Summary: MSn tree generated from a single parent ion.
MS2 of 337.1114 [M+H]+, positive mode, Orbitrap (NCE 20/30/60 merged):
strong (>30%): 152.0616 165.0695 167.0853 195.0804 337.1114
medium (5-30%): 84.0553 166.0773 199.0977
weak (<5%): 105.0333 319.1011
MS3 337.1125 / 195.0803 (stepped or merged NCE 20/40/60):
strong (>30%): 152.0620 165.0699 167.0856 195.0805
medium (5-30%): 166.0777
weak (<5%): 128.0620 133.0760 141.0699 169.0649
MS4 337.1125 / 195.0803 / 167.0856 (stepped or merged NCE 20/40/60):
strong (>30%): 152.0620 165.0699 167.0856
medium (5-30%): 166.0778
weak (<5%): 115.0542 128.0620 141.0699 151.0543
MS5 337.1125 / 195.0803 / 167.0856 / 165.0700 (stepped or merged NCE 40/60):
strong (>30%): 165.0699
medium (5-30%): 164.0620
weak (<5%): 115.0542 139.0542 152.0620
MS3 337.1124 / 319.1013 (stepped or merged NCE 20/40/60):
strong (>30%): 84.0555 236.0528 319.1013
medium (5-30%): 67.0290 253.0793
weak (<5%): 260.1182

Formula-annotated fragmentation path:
C18H17N4OS+, minus C4H6N4S gives C14H11O+, minus CO gives C13H11+, minus H2 gives C13H9+
C18H17N4OS+, minus H2O gives C18H15N4S+
- MolecularFormula: C18H16N4OS
- Inferred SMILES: Nc1cc(N)nc(SC(C(=O)c2ccccc2)c2ccccc2)n1
